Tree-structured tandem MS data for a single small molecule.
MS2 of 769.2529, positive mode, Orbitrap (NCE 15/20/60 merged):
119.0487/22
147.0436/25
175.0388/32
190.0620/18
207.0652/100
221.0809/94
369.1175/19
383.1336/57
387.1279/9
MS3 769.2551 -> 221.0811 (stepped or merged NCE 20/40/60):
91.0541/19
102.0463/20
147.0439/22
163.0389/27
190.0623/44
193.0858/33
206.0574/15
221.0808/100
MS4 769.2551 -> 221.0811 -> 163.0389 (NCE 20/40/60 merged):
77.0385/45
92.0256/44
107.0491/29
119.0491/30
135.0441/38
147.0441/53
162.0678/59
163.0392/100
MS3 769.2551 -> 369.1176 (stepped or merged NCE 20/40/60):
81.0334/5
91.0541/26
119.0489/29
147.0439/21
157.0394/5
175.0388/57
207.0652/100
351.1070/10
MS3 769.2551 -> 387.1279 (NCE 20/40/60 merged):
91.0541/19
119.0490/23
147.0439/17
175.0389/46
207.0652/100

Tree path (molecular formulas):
C35H45O19+ -(C23H32O15)-> C12H13O4+ -(C3H6O)-> C9H7O3+
C35H45O19+ -(C18H24O10)-> C17H21O9+
C35H45O19+ -(C18H22O9)-> C17H23O10+
Adduct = [M+H]+
Formula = C35H44O19
Smiles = COc1cc(C=CC(=O)OCC2OC(OC3(CO)OC(CO)C(O)C3OC(=O)C=Cc3cc(OC)c(OC)c(OC)c3)C(O)C(O)C2O)cc(OC)c1O
Name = Tenuifoliside C
Main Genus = Polygala
